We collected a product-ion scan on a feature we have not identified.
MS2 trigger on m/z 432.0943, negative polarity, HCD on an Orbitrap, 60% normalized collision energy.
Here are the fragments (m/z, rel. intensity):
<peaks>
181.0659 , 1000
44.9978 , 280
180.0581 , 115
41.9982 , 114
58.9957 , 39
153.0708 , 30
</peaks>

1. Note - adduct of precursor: [M+HCOO]-
2. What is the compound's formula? C20H21NO3S2
3. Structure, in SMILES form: c1ccc2c(c1)C(C(=O)NCC1(O)CSCCSC1)c1ccccc1O2
